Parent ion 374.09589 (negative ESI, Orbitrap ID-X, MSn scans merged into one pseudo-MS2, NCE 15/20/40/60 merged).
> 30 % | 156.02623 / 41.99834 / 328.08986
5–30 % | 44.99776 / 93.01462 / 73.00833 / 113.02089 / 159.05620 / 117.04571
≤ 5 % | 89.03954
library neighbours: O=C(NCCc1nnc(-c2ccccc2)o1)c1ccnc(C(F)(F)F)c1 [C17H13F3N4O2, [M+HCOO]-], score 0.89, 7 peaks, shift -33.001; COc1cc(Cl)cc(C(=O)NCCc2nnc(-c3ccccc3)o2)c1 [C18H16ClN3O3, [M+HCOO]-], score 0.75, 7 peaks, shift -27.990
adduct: [M+HCOO]-
formula: C17H13F2N3O2
neutral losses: CH2O2 (formic acid from the adduct) to 328.08986
groups: amide; benzene ring; aryl fluoride
smiles: O=C(NCCc1nnc(-c2ccccc2)o1)c1ccc(F)c(F)c1
